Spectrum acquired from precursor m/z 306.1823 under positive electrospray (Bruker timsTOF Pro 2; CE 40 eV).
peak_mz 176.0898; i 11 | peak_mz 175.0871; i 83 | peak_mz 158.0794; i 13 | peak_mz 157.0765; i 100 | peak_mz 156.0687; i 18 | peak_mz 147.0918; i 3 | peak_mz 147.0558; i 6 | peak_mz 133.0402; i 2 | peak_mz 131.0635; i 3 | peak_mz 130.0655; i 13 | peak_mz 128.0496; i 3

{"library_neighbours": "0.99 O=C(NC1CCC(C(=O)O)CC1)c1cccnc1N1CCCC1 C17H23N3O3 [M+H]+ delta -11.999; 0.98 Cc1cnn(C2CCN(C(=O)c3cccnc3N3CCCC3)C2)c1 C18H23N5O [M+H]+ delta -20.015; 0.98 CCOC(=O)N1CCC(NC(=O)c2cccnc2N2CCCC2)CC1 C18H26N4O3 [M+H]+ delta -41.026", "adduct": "[M+H]+", "candidate_formulas": "C15H28ClNO3 (-2.5 ppm), C16H23N3O3 (+3.5 ppm), C16H23F4N (-5.4 ppm), C11H23F4N3O2 (+7.8 ppm), C9H20FN9O2 (+8.6 ppm); 17 CHNOPSFCl formulas within 10 ppm", "formula": "C16H23N3O3", "smiles": "CC(C)CC(NC(=O)c1cccnc1N1CCCC1)C(=O)O"}
